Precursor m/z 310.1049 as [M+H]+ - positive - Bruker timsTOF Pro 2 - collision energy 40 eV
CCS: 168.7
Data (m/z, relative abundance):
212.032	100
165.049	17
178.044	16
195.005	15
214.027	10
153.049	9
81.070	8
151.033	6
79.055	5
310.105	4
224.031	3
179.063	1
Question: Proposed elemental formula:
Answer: C14H19N3OS2
Question: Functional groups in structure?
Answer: aniline nitrogen; thioether; thiophene; pyrimidine
Question: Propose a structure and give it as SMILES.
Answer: Cc1sc2nc(SCC3CCCCO3)nc(N)c2c1C
